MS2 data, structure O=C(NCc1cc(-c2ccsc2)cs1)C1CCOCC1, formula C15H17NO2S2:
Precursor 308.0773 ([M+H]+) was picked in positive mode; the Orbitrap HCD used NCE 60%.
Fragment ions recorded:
strong (>30%): 135.0262 178.9986 [C9H7S2+]
medium (5-30%): 44.9792 67.0539 [C5H7+] 85.0645 [C5H9O+] 91.0540 134.0184
weak (<5%): 57.0697 [C4H9+] 147.0264
